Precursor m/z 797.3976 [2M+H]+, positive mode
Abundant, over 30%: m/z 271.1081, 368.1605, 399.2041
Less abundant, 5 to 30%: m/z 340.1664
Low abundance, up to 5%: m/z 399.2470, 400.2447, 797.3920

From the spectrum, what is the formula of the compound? C21H26N4O4
Molecular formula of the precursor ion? C42H53N8O8+
Give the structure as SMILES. n1(-c2ccc(C(=O)N3CCCC3C(=O)NC)cc2)nc(C)c(CCC(=O)O)c1C
Identify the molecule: 3-(3,5-dimethyl-1-{4-[2-(methylcarbamoyl)pyrrolidine-1-carbonyl]phenyl}-1H-pyrazol-4-yl)propanoic acid
Which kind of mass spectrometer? Bruker timsTOF Pro 2
Collision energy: 20/40/60 eV combined
Collision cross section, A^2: 273.9
